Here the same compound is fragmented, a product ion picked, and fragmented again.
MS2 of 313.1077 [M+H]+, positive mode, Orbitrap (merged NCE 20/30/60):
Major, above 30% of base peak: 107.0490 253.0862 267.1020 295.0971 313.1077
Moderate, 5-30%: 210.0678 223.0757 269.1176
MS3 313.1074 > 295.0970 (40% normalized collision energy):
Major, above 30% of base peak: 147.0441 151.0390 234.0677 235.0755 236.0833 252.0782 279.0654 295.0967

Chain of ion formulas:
C18H17O5+ -(H2O)-> C18H15O4+
Question: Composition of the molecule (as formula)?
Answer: C18H16O5
Question: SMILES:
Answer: COc1ccc(C2=CC(=O)OC2Cc2ccc(O)cc2)c(O)c1
Question: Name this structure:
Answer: Puerol B
